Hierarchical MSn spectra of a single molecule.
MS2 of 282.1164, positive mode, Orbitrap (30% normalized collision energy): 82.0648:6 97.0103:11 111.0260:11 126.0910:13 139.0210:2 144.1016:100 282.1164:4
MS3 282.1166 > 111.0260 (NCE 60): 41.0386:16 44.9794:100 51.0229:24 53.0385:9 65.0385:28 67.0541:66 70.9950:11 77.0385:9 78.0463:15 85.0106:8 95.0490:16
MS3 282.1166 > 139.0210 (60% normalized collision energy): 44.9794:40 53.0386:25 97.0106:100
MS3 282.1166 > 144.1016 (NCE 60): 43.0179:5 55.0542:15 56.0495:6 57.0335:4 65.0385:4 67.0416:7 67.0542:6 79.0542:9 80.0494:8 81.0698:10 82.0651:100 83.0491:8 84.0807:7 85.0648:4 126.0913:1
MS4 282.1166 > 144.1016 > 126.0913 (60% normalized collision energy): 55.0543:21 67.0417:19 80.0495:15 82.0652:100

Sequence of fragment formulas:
C14H20NO3S+ -(C8H13NO3)-> C6H7S+
C14H20NO3S+ -(C7H13NO2)-> C7H7OS+
C14H20NO3S+ -(C7H6OS)-> C7H14NO2+ -(H2O)-> C7H12NO+
ADDUCT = [M+H]+
FORMULA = C14H19NO3S
SMILES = O=C(O)CC1CCN(C(=O)CCc2ccsc2)CC1
